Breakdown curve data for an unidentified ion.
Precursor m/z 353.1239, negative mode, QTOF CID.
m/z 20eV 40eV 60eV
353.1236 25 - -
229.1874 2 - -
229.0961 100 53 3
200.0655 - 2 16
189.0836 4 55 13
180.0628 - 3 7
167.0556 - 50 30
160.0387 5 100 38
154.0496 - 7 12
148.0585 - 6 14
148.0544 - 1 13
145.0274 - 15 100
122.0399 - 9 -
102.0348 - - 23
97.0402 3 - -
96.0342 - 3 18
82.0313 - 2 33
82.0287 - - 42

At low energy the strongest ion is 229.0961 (C11H12F3N2-), but at high energy 145.0274 (C7H4F3-) outgrows it.
Which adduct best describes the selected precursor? [M-H]-
Which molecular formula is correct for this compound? C16H17F3N4O2
Structure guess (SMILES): Cc1cc(NC(=O)N2CCN(c3ccc(C(F)(F)F)cc3)CC2)no1
